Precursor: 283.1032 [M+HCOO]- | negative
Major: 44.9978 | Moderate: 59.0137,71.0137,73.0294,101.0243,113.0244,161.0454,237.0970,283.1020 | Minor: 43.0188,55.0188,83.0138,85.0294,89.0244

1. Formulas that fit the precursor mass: C10H17ClF2N2 (+0.7 ppm), C9H18O7 (-1.1 ppm), C10H19FO3S (+4.6 ppm); 5 CHNOPSFCl formulas within 5 ppm
2. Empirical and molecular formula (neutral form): C9H18O7
3. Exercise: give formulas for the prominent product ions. 237.0970 C9H17O7-; 161.0454 C6H9O5-; 113.0244 C5H5O3-; 101.0243 C4H5O3-; 73.0294 C3H5O2-; 71.0137 C3H3O2-; 59.0137 C2H3O2-; 44.9978 CHO2-
4. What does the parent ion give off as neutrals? CH2O2 (formic acid from the adduct) to 237.0970
5. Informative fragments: 113.0244 = hexuronic-acid or hexose ring fragment, 59.0137 = acetate or sugar cross-ring ion
6. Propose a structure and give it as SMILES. CC(O)COC1OC(CO)C(O)C(O)C1O
7. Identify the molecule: 2-Hydroxypropyl beta-D-glucopyranoside
8. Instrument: Orbitrap ID-X, MSn scans merged into one pseudo-MS2
9. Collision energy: stepped or merged NCE 15/20/40/60
